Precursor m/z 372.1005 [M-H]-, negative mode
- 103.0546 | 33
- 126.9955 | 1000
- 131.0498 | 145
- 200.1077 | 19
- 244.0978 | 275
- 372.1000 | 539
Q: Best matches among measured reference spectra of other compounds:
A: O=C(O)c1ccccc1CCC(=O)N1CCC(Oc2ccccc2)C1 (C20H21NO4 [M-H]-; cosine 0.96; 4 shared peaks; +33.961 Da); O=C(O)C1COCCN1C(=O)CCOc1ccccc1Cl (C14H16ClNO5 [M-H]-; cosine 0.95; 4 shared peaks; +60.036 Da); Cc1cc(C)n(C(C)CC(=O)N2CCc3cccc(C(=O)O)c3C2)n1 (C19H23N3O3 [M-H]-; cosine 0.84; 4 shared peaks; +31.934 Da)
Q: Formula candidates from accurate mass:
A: C20H20ClNO4 (-0.8 ppm), C10H23N5O6S2 (-3.2 ppm), C12H14F3N9S (+8.8 ppm); 121 CHNOPSFCl formulas within 10 ppm
Q: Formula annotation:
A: C20H20ClNO4
Q: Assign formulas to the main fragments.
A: 244.0978 C14H14NO3-; 131.0498 C9H7O-; 126.9955 C6H4ClO-
Q: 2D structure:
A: O=C(O)c1ccccc1CCC(=O)N1CCC(Oc2ccccc2Cl)C1
Q: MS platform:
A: Bruker timsTOF Pro 2
Q: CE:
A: stepped 20/40/60 eV
Q: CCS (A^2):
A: 185.4
